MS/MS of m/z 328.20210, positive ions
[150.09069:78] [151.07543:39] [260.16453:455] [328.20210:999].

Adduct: [M+H]+
Formula: C19H25N3O2
Smiles: COc1cc(CN2C3CCC2CC(n2cccn2)C3)cc(OC)c1
Instrument: Orbitrap ID-X
Collision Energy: NCE 20
